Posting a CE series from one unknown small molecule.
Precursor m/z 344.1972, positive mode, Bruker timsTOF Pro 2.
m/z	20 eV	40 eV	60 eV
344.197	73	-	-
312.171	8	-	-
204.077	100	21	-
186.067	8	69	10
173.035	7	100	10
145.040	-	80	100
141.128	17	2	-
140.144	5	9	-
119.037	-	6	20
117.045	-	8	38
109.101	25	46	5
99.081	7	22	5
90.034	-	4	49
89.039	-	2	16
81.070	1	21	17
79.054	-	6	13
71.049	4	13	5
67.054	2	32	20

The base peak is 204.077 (C10H10N3O2+) when the collision energy is low and 145.040 (C8H5N2O+) when it is high.
Q: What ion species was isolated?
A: [M+H]+
Q: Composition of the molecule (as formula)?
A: C19H25N3O3
Q: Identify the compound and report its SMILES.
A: CCC1(CC)C(OC)CC1N(C)C(=O)c1n[nH]c2ccccc2c1=O
Q: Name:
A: N-(2,2-diethyl-3-methoxycyclobutyl)-N-methyl-4-oxo-1,4-dihydrocinnoline-3-carboxamide
